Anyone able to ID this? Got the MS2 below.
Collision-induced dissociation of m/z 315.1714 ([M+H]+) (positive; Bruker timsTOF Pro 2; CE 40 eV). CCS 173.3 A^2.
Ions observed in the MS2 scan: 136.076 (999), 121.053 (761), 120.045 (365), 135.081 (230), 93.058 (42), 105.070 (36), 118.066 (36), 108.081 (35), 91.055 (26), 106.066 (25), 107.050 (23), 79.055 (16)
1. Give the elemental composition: C18H22N2O3
2. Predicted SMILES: COc1ccc(CCNC(=O)CNc2ccccc2OC)cc1
3. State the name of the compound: 2-[(2-methoxyphenyl)amino]-N-[2-(4-methoxyphenyl)ethyl]acetamide
